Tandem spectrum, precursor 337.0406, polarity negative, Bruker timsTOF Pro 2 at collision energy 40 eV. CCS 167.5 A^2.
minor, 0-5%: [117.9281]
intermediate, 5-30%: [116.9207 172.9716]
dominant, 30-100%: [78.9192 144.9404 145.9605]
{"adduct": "[M-H]-", "formula": "C12H15BrN6O", "diagnostic_ions": "78.9192 = bromide", "groups": "amide, pyrazole, pyrimidine, aryl bromide", "smiles": "CCn1ncc(Br)c1C(=O)Nc1cncnc1N(C)C"}
